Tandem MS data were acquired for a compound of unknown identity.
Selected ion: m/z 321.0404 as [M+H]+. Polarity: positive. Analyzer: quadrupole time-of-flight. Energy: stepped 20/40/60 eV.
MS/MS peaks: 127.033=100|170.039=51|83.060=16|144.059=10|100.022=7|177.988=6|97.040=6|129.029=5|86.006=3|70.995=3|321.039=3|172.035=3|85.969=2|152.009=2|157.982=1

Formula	C9H10F2N6OS2
Smiles	CNc1nc(CNC(=O)Nc2nnc(C(F)F)s2)cs1
